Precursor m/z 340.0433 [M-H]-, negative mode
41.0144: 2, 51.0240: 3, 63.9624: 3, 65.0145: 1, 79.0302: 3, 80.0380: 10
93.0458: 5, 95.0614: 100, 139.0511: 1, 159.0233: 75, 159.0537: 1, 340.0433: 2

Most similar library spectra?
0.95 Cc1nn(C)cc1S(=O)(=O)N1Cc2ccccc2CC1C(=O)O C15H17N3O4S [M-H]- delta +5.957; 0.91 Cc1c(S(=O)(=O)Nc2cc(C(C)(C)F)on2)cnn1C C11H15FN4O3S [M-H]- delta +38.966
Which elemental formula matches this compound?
C13H15N3O4S2
Main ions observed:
159.0233 C5H7N2O2S-, 95.0614 C5H7N2-, 93.0458 C5H5N2-, 80.0380 C4H4N2-
Resolved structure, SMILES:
s1ccc2c1CCN(S(=O)(=O)c1cnn(C)c1C)C2C(=O)O
What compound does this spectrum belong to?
5-[(1,5-dimethyl-1H-pyrazol-4-yl)sulfonyl]-4H,5H,6H,7H-thieno[3,2-c]pyridine-4-carboxylic acid
Instrument:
Orbitrap ID-X, MSn scans merged into one pseudo-MS2
CE:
merged NCE 15/20/40/60
